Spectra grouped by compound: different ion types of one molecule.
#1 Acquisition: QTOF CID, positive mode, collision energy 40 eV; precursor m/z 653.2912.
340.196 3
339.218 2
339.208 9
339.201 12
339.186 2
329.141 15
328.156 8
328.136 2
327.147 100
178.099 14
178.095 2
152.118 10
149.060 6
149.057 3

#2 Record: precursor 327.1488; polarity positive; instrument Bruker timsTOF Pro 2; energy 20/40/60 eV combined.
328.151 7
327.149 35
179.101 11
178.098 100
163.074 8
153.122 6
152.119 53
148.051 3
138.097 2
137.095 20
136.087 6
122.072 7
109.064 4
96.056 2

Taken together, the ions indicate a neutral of 326.1420 from 653.2912 as [2M+H]+, 326.1415 from 327.1488 as [M+H]+.
formula: C14H22N4O3S
fragments: from the [M+H]+ precursor, 178.098 C9H12N3O+; 152.119 C8H14N3+; 136.087 C7H10N3+
smiles: CC1(NC(=O)Nc2ccc(C(C)(C)C)nn2)CCS(=O)(=O)C1
